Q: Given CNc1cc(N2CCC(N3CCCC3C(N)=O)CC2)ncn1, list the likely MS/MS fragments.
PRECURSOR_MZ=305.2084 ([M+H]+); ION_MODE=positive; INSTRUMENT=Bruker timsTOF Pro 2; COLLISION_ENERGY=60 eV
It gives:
(81.045 23); (93.045 8); (109.064 20); (110.071 12); (137.082 100); (149.083 8); (163.098 14); (191.129 16)
Ion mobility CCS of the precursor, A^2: 173.4
